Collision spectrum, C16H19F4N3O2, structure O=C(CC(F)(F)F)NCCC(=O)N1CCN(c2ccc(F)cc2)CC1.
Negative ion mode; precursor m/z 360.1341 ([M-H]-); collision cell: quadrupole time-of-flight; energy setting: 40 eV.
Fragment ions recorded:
30-100%	179.098 [C10H12FN2-]
5-30%	126.016,126.019 [C3H3F3NO-]
0-5%	110.043 [C3H6F2NO-]
